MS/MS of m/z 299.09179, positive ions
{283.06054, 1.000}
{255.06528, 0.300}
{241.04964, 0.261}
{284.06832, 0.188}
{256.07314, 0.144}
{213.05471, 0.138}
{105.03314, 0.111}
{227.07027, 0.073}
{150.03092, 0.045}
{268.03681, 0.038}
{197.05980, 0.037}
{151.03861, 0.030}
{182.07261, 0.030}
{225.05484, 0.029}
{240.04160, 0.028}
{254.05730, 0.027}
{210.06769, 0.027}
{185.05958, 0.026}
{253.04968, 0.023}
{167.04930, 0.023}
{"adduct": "[M+H]+", "neutral_mass": "298.0841", "formula": "C17H14O5", "fragments": "284.06832 C16H12O5+; 283.06054 C16H11O5+; 268.03681 C15H8O5+; 256.07314 C15H12O4+; 255.06528 C15H11O4+; 241.04964 C14H9O4+; 227.07027 C14H11O3+", "class": "Flavonoids", "np_class": "Shikimates and Phenylpropanoids > Flavonoids > Flavonols", "groups": "phenol, methoxy, benzene ring", "smiles": "COc1cc(O)c2c(=O)c(OC)c(-c3ccccc3)oc2c1", "name": "5-Hydroxy-3,7-dimethoxyflavone", "instrument": "Orbitrap ID-X", "collision_energy": "NCE 60%"}
